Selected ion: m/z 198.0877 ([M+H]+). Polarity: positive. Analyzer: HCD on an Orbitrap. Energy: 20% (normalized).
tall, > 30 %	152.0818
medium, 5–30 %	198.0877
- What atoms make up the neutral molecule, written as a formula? C8H11N3O3
- Mass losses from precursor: CH2O2 (formic acid (or H2O + CO)) to 152.0818
- Best-matching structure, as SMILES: O=C(O)Cn1nc2n(c1=O)CCCC2
